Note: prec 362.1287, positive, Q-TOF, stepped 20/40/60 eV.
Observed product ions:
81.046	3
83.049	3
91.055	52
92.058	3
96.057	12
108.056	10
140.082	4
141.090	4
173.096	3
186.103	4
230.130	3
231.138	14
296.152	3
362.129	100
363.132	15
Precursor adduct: [M+H]+
Assigned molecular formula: C16H19N5O3S
Detected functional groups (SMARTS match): methoxy; aniline nitrogen; sulfonamide; benzene ring; pyrazole
Can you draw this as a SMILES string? COCCn1ccc(NS(=O)(=O)c2cnn(Cc3ccccc3)c2)n1
Which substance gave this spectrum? 1-benzyl-N-[1-(2-methoxyethyl)-1H-pyrazol-3-yl]-1H-pyrazole-4-sulfonamide
